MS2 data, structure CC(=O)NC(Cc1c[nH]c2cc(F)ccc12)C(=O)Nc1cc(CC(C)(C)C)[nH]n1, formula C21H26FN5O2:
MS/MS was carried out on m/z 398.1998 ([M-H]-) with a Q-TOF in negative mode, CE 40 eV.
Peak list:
strong (>30%): 209.140 [C10H17N4O-] 152.119 [C8H14N3-]
medium (5-30%): 251.150 [C12H19N4O2-] 98.024 [C4H4NO2-]
weak (<5%): 252.158 [C12H20N4O2-]
CCS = 218.0
